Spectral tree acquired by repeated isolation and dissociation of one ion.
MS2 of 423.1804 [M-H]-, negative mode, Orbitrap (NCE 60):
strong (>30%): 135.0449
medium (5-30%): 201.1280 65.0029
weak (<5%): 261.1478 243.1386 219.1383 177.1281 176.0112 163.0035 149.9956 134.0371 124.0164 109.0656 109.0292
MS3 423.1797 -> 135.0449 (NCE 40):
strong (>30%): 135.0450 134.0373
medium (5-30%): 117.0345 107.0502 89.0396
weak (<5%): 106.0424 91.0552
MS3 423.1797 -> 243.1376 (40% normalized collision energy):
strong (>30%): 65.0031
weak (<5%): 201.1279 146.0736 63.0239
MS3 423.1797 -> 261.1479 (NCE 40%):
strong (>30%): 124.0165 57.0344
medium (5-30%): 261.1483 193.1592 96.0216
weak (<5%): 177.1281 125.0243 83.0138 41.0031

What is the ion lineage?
C25H27O6- -(C17H20O4)-> C8H7O2-
C25H27O6- -(C9H8O4)-> C16H19O2-
C25H27O6- -(C9H6O3)-> C16H21O3-
Formula	C25H28O6
Class	Flavonoids / Flavans
Np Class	Shikimates and Phenylpropanoids > Flavonoids > Flavanones
Smiles	CC(C)=CCCC(C)=CCc1c(O)cc2c(c1O)C(=O)CC(c1ccc(O)c(O)c1)O2
Name	Nymphaeol a
